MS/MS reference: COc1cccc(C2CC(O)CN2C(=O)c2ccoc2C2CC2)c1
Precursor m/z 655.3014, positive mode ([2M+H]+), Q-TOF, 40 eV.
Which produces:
107.0496	47	C7H7O+
135.0463	124	C8H7O2+
137.0583	53	C8H9O2+
144.0576	25	C10H8O+
148.0773	32	C9H10NO+
159.0807	52	C11H11O+
194.0803	39	C10H12NO3+
300.1205	22
328.1556	999	C19H22NO4+
